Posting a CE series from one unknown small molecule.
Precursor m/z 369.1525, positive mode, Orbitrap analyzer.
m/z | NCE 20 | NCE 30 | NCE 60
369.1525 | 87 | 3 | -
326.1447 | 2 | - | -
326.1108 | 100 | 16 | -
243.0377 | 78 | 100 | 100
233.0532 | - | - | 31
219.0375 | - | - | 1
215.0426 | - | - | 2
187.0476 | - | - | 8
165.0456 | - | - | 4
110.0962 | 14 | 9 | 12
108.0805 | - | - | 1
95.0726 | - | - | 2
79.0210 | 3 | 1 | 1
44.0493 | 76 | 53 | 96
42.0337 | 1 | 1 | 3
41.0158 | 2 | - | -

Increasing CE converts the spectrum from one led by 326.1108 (C15H15F3N3O2+) to one led by 243.0377 (C10H6F3N2O2+).
- How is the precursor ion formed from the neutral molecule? [M+H]+
- What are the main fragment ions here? 326.1108 C15H15F3N3O2+; 243.0377 C10H6F3N2O2+; 110.0962 C7H12N+; 44.0493 C2H6N+
- Identify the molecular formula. C17H19F3N4O2
- Report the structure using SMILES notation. CN1CC=C(CNC(=O)c2ccc3c(c2)[nH]c(=O)n3CC(F)(F)F)CC1
